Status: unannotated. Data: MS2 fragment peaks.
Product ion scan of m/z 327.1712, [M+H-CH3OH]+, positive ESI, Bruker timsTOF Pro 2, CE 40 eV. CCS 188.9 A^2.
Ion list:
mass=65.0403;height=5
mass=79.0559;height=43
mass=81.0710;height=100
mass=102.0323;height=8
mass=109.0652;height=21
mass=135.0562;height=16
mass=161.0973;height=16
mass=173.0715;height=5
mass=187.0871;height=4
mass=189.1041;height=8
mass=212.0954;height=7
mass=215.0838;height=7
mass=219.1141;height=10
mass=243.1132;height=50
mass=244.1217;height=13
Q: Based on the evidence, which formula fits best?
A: C20H26N2O4
Q: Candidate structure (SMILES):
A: COC1(c2nc(-c3ccc(OC4CCOCC4)cc3)no2)CCCCC1
